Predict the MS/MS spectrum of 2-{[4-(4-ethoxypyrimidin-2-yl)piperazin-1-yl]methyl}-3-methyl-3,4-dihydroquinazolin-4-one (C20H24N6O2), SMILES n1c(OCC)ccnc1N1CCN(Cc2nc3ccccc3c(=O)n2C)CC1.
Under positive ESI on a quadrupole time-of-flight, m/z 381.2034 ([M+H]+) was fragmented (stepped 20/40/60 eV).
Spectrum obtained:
HIGH (above 30% of base peak) | 138.0668	164.0825	166.0982	221.1404	381.2040
MID (5-30%) | 82.0660	112.0511	140.0823	192.1136	193.1121
LOW (below 5%) | 95.0244	96.0449	136.0513	150.0669	162.0668
